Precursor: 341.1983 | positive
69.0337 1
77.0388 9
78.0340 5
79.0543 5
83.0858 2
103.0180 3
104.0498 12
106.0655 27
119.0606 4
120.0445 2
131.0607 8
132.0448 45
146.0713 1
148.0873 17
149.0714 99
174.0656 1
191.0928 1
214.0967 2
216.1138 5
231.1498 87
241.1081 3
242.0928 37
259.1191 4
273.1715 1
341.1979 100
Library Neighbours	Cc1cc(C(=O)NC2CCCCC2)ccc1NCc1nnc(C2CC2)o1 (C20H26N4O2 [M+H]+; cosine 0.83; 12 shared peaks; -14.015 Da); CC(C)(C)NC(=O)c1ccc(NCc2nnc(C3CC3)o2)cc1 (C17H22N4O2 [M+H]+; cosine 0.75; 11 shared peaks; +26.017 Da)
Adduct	[M+H]+
Neutral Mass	340.1899
Candidate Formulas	C16H33FO2S2 (+1.2 ppm), C19H24N4O2 (+3.2 ppm), C11H28N6O4S (+5.1 ppm), C14H24F4N4O (+7.1 ppm), C18H28O6 (+7.2 ppm); 35 CHNOPSFCl formulas within 10 ppm
Formula	C19H24N4O2
Diagnostic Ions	77.0388 = phenyl
Smiles	O=C(NC1CCCCC1)c1ccc(NCc2noc(C3CC3)n2)cc1
Name	N-cyclohexyl-4-{[(5-cyclopropyl-1,2,4-oxadiazol-3-yl)methyl]amino}benzamide
Instrument	Bruker timsTOF Pro 2
Collision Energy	20/40/60 eV combined
Ccs	197.3
